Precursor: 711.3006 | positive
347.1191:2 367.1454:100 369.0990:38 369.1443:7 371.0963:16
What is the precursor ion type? [2M+Na]+
Molecular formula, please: C19H24N2O2S
Precursor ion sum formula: C38H48N4NaO4S2+
Which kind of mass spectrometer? Bruker timsTOF Pro 2
CE: 20/40/60 eV combined
CCS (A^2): 259.5
